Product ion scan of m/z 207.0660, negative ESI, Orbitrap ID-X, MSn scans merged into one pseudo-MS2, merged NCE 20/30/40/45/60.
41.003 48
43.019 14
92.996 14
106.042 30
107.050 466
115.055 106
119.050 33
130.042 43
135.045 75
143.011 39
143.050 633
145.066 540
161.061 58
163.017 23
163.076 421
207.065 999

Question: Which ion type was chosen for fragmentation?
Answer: [M-H]-
Question: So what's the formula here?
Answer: C11H12O4
Question: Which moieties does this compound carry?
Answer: carboxylic acid; phenol; alcohol; benzene ring
Question: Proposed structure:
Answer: c1cc2c(c(O)c1C(=O)O)CCCC2O
